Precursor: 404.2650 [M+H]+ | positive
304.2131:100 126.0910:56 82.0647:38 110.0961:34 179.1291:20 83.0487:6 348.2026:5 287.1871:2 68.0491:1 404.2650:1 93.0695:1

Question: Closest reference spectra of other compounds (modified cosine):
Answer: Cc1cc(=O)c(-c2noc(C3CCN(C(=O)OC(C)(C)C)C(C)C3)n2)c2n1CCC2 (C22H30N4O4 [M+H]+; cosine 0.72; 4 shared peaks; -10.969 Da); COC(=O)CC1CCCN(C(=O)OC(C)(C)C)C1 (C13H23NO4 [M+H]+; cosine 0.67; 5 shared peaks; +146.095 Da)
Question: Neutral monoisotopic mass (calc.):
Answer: 403.2583
Question: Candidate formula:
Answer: C21H33N5O3
Question: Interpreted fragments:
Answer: 304.2131 C16H26N5O+, 126.0910 C7H12NO+, 82.0647 C5H8N+
Question: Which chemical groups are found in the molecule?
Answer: amide, carbamate, piperidine, pyrrolidine
Question: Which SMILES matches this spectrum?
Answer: n1cncn1C1CC2CCC(C1)N2C(=O)CC1CCN(C(=O)OC(C)(C)C)CC1
Question: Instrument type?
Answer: Orbitrap ID-X
Question: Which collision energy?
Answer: stepped or merged NCE 15/20/60
